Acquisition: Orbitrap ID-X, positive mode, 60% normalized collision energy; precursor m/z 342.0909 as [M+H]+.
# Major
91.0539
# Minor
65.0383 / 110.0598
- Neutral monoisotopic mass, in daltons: 341.0834
- Parent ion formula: C17H16N3O3S+
- Exercise: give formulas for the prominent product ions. 91.0539 C7H7+
- Give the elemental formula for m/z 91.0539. C7H7+
- The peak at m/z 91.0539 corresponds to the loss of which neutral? C10H9N3O3S
- Motif-indicating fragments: 91.0539 = benzyl/tropylium
- Best-fit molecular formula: C17H15N3O3S
- Unsaturation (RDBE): 12
- Functional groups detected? ester; thioether; benzene ring; pyridine
- Identify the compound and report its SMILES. Cc1ccn2c(=O)nc(SCC(=O)OCc3ccccc3)nc2c1
